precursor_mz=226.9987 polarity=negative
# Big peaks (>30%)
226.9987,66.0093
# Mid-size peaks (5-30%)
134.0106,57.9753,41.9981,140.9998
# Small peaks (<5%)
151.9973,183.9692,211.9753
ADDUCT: [M-H]-
FORMULA: C5H4N6O3S
FRAGMENTS: 134.0106 C4N5O-, 41.9981 CNO-
SMILES: CSc1nc2nnc([N+](=O)[O-])c(=O)n2[nH]1
NAME: Riamilovir
INSTRUMENT: Orbitrap ID-X, MSn scans merged into one pseudo-MS2
COLLISION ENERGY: stepped or merged NCE 20/30/40/60
